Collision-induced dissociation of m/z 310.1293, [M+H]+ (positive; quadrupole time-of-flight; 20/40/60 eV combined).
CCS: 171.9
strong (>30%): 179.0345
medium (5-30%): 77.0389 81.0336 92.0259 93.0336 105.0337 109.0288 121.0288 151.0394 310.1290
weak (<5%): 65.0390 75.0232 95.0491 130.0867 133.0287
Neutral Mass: 309.1212
Precursor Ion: C15H20NO6+
Diagnostic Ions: 105.0337 = benzoyl, 77.0389 = phenyl
Formula: C15H19NO6
Smiles: COC1CN(C(=O)c2cccc(OCC(=O)O)c2)CC1OC
